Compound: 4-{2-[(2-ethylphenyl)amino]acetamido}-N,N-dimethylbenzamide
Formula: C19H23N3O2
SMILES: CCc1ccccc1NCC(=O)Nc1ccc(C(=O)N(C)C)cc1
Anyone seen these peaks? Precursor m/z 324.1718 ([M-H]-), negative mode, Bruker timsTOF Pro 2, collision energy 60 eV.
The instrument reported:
91.0430 (100, C6H5N-), 119.0379 (67, C7H5NO-), 130.0654 (2, C9H8N-), 147.0559 (29, C8H7N2O-), 148.0643 (63, C8H8N2O-), 163.0877 (77, C9H11N2O-), 203.0830 (6, C11H11N2O2-)
CCS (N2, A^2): 190.9
